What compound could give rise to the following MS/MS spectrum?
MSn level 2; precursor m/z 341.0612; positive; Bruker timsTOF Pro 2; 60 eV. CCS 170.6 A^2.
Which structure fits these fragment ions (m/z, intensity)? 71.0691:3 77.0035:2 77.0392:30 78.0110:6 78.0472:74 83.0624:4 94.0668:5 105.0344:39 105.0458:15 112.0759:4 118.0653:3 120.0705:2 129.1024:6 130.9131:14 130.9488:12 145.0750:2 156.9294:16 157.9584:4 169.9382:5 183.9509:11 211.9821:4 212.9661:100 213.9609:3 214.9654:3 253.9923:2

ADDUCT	[M+H]+
FORMULA	C13H17BrN4O2
SMILES	O=C(c1[nH]nc(C2CC2)c1Br)N1CCOC2CNCC21
